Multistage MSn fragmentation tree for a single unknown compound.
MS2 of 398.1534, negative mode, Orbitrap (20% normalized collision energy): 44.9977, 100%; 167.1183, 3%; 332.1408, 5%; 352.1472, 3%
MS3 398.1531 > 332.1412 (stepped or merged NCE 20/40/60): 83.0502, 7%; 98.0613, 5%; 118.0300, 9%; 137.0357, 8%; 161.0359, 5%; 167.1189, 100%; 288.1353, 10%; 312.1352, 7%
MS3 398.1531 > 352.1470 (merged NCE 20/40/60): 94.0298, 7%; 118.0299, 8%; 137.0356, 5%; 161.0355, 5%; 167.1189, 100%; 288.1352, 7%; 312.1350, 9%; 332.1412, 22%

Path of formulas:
C18H22F2N3O5- -(CH3FO2)-> C17H19FN3O3-
C18H22F2N3O5- -(CH2O2)-> C17H20F2N3O3-
- The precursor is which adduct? [M+HCOO]-
- What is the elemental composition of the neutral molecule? C17H21F2N3O3
- Best-matching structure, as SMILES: O=C(NC1CC1)C1CCCN(C(=O)c2cccnc2OCC(F)F)C1
